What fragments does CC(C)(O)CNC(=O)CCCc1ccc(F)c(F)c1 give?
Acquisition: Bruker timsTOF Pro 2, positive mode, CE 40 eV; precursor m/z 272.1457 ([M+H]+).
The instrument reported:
72.081 : 0.20 <C4H10N+>
127.035 : 1.00 <C7H5F2+>
145.045 : 0.05 <C10H6F+>
155.065 : 0.03 <C9H9F2+>
165.053 : 0.13 <C10H7F2+>
183.060 : 0.02
Collision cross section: 157.3
